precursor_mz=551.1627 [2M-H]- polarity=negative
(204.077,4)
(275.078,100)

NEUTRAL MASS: 276.0859
FORMULA: C12H12N4O4
FRAGMENTS: 275.078 C12H11N4O4-
SMILES: O=C(O)Cn1cc(NC(=O)c2cc(C3CC3)on2)cn1
INSTRUMENT: Bruker timsTOF Pro 2
COLLISION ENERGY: 20 eV
CCS: 234.7
